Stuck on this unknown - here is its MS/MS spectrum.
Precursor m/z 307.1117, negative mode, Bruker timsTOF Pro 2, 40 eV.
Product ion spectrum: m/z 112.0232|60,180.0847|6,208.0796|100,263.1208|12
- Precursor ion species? [M-H]-
- Exact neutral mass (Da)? 308.1195
- What's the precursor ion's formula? C15H19N2O3S-
- Which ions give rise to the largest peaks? 263.1208 C14H19N2OS-; 208.0796 C11H14NOS-; 112.0232 C5H6NS-
- m/z 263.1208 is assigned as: C14H19N2OS-
- What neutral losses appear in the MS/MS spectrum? CO2 (carbon dioxide) to 263.1208
- Candidate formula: C15H20N2O3S
- Unsaturation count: 7
- Functional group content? carboxylic acid; amide; pyrrolidine; thiazole
- Translate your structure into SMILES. CCc1ncc(C(=O)N2C(C(=O)O)CC3CCCCC32)s1
